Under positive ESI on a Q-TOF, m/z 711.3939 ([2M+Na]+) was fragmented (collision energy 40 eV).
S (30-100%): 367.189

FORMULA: C19H25FN4O
